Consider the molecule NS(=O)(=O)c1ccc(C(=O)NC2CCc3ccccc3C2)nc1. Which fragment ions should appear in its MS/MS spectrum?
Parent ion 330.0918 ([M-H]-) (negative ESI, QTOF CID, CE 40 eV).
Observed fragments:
77.9655 28 NO2S-
79.9817 24 H2NO2S-
93.0462 395 C5H5N2-
136.0516 999
137.0354 21
157.0076 212 C5H5N2O2S-
266.1307 233
330.0914 65 C16H16N3O3S-
CCS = 188.9
